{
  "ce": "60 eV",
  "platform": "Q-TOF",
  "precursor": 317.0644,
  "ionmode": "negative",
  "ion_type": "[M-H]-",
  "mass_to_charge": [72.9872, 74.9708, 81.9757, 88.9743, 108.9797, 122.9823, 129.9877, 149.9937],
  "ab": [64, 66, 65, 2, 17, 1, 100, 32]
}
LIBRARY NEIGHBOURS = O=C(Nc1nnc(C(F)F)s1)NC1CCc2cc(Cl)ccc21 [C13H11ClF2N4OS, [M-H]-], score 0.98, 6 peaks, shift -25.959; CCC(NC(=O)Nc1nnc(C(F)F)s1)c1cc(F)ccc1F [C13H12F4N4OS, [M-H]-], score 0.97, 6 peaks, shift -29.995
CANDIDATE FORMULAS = C14H13F3O5 (+0.5 ppm), C12H15F5O2S (+1.2 ppm), C10H18ClF2N2O3P (+1.6 ppm), C10H12F2N6O2S (+2.0 ppm), C15H14F4OS (+4.8 ppm); 80 CHNOPSFCl formulas within 10 ppm
FORMULA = C10H12F2N6O2S
PRECURSOR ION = C10H11F2N6O2S-
FRAGMENTS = 149.9937 C3H2F2N3S-; 129.9877 C3HFN3S-
RDBE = 7
SMILES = Cc1noc(C(C)(C)NC(=O)Nc2nnc(C(F)F)s2)n1
NAME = 1-[5-(difluoromethyl)-1,3,4-thiadiazol-2-yl]-3-[2-(3-methyl-1,2,4-oxadiazol-5-yl)propan-2-yl]urea
